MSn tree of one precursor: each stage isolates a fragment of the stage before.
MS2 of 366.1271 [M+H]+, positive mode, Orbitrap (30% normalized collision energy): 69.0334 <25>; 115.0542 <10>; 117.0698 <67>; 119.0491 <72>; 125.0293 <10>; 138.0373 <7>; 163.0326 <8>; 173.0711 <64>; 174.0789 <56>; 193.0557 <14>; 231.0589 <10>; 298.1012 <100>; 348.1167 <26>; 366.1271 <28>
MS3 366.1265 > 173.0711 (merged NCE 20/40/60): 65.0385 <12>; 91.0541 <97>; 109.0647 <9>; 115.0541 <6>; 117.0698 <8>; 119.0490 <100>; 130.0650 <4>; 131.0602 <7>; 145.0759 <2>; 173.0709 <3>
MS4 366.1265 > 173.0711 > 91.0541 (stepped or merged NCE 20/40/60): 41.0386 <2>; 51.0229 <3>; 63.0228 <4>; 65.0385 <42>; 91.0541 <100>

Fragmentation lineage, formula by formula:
C20H20N3O2S+ -(C10H11NOS)-> C10H9N2O+ -(C3H2N2O)-> C7H7+
Formula: C20H19N3O2S
Class: Benzene and substituted derivatives / Anilides
Name: N-[4-({[5-(2-METHYLPHENYL)-1,3,4-OXADIAZOL-2-YL]METHYL}SULFANYL)PHENYL]CYCLOPROPANECARBOXAMIDE
Smiles: C(Sc1ccc(NC(=O)C2CC2)cc1)c1nnc(-c2ccccc2C)o1
